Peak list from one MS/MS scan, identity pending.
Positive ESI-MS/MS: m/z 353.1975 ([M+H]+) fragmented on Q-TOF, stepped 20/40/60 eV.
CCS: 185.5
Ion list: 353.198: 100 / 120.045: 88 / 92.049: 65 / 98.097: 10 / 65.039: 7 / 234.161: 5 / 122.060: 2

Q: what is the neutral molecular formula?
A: C20H24N4O2
Q: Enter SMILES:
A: Cc1ccncc1C(=O)NCCC1CCN(C(=O)c2cnccc2C)C1
